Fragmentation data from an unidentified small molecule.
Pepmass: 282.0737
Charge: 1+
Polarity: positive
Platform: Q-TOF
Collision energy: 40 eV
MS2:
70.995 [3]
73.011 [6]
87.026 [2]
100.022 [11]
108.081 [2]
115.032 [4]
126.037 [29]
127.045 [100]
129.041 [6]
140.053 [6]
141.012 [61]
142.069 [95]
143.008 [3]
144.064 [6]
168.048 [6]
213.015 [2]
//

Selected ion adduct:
[M+H]+
Assigned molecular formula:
C12H15N3OS2
Suggested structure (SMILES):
CC(C)c1nc(C)c(C(=O)Nc2ncc(C)s2)s1
